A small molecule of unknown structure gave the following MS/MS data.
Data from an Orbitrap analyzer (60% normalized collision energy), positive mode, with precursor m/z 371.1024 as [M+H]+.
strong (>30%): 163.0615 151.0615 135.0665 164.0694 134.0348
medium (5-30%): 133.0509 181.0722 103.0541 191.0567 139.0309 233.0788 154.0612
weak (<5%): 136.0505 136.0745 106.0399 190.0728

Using [M+H]+, the arithmetic 371.1024 - 1.0073 gives 370.0951 Da for M.
A 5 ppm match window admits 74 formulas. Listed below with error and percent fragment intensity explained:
C12H12F2N8O4 +0.4 ppm, 100%
C13H16FN6O4P -0.9 ppm, 100%
C17H15ClN6O2 +1.7 ppm, 100%
C16H15N6O3P +2.2 ppm, 100%
Product-ion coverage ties C17H15ClN6O2 with C12H12F2N8O4; formula assigned as C17H15ClN6O2 (+1.7 ppm, RDBE 13).
Working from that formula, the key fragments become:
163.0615 C7H7N4O+, loss of C10H9ClN2O
151.0615 C6H7N4O+, loss of C11H9ClN2O
135.0665 C6H7N4+, loss of C11H9ClN2O2
134.0348 C6H4N3O+, loss of C11H12ClN3O
133.0509 C6H5N4+, loss of C11H11ClN2O2
This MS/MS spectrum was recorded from Cn1cnc2ncn(Cc3nc(CCc4ccc(Cl)cc4)no3)c(=O)c21, which has the formula C17H15ClN6O2.
